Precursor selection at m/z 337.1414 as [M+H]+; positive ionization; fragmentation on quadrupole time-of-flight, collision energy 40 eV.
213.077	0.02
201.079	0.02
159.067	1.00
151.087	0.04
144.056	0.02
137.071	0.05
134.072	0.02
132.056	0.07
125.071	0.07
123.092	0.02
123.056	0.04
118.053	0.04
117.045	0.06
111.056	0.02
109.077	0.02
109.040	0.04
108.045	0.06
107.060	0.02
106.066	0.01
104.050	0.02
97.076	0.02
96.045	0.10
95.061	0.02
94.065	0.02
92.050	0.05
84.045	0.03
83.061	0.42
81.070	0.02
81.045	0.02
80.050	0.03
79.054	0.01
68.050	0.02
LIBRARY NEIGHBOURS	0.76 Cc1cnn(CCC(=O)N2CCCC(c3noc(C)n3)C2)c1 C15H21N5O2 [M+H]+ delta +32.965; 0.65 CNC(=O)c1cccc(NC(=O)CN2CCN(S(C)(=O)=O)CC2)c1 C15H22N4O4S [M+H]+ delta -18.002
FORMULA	C17H16N6O2
FRAGMENTS	159.067 C8H7N4+, 96.045 C5H6NO+, 83.061 C4H7N2+
GROUPS	benzene ring; pyrazole
SMILES	c1ccc2c(-c3noc(CCCc4nc(C5CC5)no4)n3)n[nH]c2c1
NAME	3-{5-[3-(3-cyclopropyl-1,2,4-oxadiazol-5-yl)propyl]-1,2,4-oxadiazol-3-yl}-1H-indazole
